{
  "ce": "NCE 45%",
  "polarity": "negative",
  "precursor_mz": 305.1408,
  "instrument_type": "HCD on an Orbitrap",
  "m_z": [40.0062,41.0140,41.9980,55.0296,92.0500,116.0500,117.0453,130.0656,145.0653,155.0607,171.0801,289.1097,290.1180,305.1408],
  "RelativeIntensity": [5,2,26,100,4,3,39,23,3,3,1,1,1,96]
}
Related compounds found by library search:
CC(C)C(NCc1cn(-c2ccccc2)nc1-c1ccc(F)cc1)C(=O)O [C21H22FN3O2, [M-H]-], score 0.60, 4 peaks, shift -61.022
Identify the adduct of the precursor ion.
[M-H]-
Molecular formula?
C18H18N4O
Assign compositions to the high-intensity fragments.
92.0500 C6H6N-, 41.9980 CNO-
Which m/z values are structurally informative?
41.9980 = cyanate
Q: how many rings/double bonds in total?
12
Proposed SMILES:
Cc1ccc(Cc2n[nH]c(N(C)c3ccccc3)nc2=O)cc1
